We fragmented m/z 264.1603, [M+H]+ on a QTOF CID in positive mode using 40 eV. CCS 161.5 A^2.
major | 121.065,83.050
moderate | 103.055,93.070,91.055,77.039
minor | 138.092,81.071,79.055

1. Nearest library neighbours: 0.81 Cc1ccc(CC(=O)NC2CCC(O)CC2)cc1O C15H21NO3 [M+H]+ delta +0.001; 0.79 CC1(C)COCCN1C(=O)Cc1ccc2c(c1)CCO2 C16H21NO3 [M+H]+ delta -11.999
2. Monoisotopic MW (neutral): 263.1521
3. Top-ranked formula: C15H21NO3
4. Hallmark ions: 91.055 = benzyl/tropylium; 77.039 = phenyl
5. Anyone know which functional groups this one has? amide; phenol; benzene ring
6. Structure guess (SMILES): C1(CC(=O)NCCc2cccc(O)c2)CCOCC1
7. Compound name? N-[2-(3-hydroxyphenyl)ethyl]-2-(oxan-4-yl)acetamide
